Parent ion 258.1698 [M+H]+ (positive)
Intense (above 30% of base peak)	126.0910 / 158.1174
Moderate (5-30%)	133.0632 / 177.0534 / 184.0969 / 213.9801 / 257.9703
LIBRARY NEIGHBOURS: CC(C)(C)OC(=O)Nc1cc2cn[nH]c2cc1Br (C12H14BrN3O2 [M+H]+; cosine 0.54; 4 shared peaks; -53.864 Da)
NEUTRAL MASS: 257.1627
CANDIDATE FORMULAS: C13H23NO4 (-0.7 ppm), C14H24FNS (+4.6 ppm)
FORMULA: C13H23NO4
FRAGMENTS: 184.0969 C9H14NO3+; 158.1174 C8H16NO2+; 126.0910 C7H12NO+
INSTRUMENT: Orbitrap ID-X
COLLISION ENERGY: NCE 30
